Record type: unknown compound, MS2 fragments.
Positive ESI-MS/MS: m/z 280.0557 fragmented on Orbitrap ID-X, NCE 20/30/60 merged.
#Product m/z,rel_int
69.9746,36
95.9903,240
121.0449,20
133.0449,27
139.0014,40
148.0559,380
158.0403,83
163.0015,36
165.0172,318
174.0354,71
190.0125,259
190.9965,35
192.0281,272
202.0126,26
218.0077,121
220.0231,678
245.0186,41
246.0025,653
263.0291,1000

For [M+H]+ the neutral molecule weighs 280.0557 - 1.0073 = 279.0484.
We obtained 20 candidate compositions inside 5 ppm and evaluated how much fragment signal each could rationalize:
C13H14NO2PS +0.5 ppm, 41%
C6H9F4N3O5 +2.1 ppm, 64%
C12H10FN3O2S +2.3 ppm, 100%
Peak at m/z 95.9903: consistent with C4H2NS+ from C12H10FN3O2S, impossible for C6H9F4N3O5.
With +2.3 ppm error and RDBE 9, C12H10FN3O2S fits the fragments better than the alternatives.
My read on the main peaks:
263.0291 C12H8FN2O2S+, loss of ammonia (H3N)
246.0025 C12H5FNO2S+, loss of H6N2
245.0186 C12H6FN2OS+, loss of H5NO
220.0231 C11H7FNOS+, loss of CH4N2O
218.0077 C11H5FNOS+, loss of CH6N2O
192.0281 C10H7FNS+, loss of C2H4N2O2
190.0125 C10H5FNS+, loss of C2H6N2O2
95.9903 C4H2NS+, loss of C8H9FN2O2
Possible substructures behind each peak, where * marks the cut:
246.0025 *C(=O)Nc1sc(-c2ccc(F)cc2)cc1C(*)=O
220.0231 *c1sc(-c2ccc(F)cc2)cc1C(N)=O
218.0077 *c1sc(-c2ccc(F)cc2)cc1C(N)=O
192.0281 *Nc1sc(-c2ccc(F)cc2)cc1*
Assigned: TPCA-1 / C12H10FN3O2S / NC(=O)Nc1sc(-c2ccc(F)cc2)cc1C(N)=O
Chemical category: Thiophenes / Thiophene carboxylic acids and derivatives
